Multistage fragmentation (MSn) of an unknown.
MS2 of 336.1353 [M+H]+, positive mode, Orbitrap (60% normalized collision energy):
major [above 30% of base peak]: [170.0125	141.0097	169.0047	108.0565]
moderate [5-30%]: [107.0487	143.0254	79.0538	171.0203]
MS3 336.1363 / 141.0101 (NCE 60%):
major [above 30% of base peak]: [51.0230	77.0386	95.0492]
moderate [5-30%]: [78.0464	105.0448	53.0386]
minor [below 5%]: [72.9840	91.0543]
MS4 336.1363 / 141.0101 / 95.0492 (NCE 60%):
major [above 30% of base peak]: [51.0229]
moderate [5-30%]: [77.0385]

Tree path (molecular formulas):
C18H23ClNO3+, minus C11H17NO2 gives C7H6ClO+
Q: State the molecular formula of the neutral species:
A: C18H22ClNO3
Q: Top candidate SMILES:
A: CCOc1c(CNCC(O)c2ccccc2)cc(Cl)cc1OC
